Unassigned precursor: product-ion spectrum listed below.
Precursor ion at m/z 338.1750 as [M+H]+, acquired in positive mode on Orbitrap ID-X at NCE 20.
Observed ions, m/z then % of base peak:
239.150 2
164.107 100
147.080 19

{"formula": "C21H23NO3", "smiles": "COc1cccc(C2(NC(=O)C3CCCc4c(O)cccc43)CC2)c1"}
